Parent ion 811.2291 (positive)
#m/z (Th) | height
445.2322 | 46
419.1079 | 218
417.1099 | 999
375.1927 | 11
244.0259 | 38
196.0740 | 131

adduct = [2M+Na]+
formula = C21H19ClN4O2
instrument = Bruker timsTOF Pro 2
collision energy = 60 eV
ccs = 281.6
